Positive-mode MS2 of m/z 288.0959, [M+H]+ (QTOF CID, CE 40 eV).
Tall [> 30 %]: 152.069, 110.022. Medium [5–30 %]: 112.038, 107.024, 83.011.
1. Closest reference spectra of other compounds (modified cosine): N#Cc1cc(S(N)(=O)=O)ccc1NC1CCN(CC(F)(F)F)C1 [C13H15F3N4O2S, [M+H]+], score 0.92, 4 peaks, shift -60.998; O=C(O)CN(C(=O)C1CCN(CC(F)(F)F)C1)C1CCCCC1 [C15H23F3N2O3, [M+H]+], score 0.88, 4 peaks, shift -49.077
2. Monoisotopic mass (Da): 287.0882
3. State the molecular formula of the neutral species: C12H12F3N3O2
4. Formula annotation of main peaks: 152.069 C6H9F3N+, 112.038 C3H5F3N+, 110.022 C3H3F3N+, 107.024 C5H3N2O+, 83.011 C2H2F3+
5. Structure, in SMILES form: FC(F)(F)CN(Cc1nc(-c2ccco2)no1)C1CC1
6. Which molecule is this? N-{[3-(furan-2-yl)-1,2,4-oxadiazol-5-yl]methyl}-N-(2,2,2-trifluoroethyl)cyclopropanamine
